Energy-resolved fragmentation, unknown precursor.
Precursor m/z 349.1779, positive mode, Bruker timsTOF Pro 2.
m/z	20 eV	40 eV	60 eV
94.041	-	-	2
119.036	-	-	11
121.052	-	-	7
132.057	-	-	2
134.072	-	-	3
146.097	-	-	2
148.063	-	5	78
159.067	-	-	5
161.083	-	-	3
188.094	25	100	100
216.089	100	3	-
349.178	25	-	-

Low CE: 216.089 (C10H10N5O+) most intense. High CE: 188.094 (C9H10N5+) most intense.
ADDUCT: [M+H]+
FRAGMENTS: 216.089 C10H10N5O+, 188.094 C9H10N5+, 148.063 C6H6N5+, 119.036 C5H3N4+
FORMULA: C19H20N6O
SMILES: O=C(CNc1ncnc2c1ncn2C1CC1)N1CCCc2ccccc21
